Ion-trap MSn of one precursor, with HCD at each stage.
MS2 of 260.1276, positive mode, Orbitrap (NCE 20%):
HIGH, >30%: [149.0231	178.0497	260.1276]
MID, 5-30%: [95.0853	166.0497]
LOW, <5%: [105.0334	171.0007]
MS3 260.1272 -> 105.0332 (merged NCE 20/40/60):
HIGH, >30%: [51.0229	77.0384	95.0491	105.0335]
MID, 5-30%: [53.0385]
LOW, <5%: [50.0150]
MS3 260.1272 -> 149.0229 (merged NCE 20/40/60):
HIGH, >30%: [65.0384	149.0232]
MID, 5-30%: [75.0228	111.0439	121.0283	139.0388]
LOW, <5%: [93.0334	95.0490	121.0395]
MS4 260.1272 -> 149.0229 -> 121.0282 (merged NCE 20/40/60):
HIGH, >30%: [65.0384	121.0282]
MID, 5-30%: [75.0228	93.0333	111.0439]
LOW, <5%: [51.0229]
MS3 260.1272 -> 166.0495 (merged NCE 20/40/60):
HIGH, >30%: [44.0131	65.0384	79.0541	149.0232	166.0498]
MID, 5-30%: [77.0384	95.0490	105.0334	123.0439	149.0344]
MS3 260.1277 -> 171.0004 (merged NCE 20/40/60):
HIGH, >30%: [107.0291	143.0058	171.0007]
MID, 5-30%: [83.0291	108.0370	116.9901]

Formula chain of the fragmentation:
C15H18NO3+ -(C8H13NO2)-> C7H5O+
C15H18NO3+ -(C7H13N)-> C8H5O3+ -(CO)-> C7H5O2+
C15H18NO3+ -(C7H10)-> C8H8NO3+
Q: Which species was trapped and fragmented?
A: [M+H]+
Q: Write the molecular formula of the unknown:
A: C15H17NO3
Q: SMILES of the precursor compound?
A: CC1(C)C2CN(C(=O)c3ccc(C(=O)O)cc3)CC21
